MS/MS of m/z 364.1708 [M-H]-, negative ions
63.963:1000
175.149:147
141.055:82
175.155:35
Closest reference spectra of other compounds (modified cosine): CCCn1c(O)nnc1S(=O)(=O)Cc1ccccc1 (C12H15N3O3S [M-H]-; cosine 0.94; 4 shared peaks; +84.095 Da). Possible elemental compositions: C18H25ClFN5 (-0.5 ppm), C18H27N3O3S (+2.1 ppm), C23H24FNO2 (-2.8 ppm), C18H27F4NS (-5.4 ppm), C15H23N7O4 (-8.4 ppm); 52 CHNOPSFCl formulas within 10 ppm. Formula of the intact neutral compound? C18H27N3O3S. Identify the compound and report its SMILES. CCCn1c(O)nnc1S(=O)(=O)Cc1c(C)cc(C(C)(C)C)cc1C. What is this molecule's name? 5-[(4-tert-butyl-2,6-dimethylphenyl)methanesulfonyl]-4-propyl-4H-1,2,4-triazol-3-ol. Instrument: Bruker timsTOF Pro 2. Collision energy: 60 eV. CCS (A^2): 190.9.
